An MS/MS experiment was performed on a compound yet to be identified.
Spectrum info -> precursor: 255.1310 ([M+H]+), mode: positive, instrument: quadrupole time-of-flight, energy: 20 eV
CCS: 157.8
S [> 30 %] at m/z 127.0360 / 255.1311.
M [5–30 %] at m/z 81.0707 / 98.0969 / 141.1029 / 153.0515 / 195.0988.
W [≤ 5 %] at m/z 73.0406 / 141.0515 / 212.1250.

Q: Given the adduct [M+H]+, what is the neutral mass? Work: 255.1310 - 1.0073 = 254.1237 Da.
Note: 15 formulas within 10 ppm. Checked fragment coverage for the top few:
C8H22N4OS2 +0.9 ppm, 85%
C13H16F2N2O +2.6 ppm, 96%
C7H18N4O6 +4.3 ppm, 31%
C6H13F3N8 +8.6 ppm, 78%
Looks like C13H16F2N2O is the answer: fragments fit, +2.6 ppm, RDBE 6.
Main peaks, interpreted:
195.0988 C12H13F2+, loss of CH4N2O
153.0515 C9H7F2+, loss of C4H10N2O
141.1029 C7H13N2O+, loss of C6H4F2
127.0360 C7H5F2+, loss of C6H12N2O
98.0969 C6H12N+, loss of C7H5F2NO
81.0707 C6H9+, loss of C7H8F2N2O
Pieces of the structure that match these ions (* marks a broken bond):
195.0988 *CC1(c2ccc(F)cc2F)CCCC1
141.1029 *C1(CNC(N)=O)CCCC1
98.0969 *NCC1(*)CCCC1
81.0707 *CC1(*)CCCC1
Pretty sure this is NC(=O)NCC1(c2ccc(F)cc2F)CCCC1 - formula checks out as C13H16F2N2O.
